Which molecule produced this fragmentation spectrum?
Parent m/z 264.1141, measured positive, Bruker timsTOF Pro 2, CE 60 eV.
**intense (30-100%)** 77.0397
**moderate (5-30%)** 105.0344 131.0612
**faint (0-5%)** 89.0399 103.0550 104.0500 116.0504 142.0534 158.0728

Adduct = [M+H]+
Formula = C16H13N3O
Smiles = O=C(Nc1ccc(-c2cc[nH]n2)cc1)c1ccccc1
